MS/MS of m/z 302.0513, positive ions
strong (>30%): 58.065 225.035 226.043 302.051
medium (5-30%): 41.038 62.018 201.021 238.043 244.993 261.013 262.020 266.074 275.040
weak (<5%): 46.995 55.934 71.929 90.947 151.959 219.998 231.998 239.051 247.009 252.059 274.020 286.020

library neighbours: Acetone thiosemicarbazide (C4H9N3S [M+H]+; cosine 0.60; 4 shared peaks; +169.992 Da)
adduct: [M+H]+
neutral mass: 301.0440
formula: C15H12ClN3S
precursor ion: C15H13ClN3S+
groups: benzene ring, thiophene, pyrimidine, aryl chloride
smiles: Clc1ccccc1-c1csc2ncnc(NC3CC3)c12
instrument: Orbitrap ID-X
collision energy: NCE 45
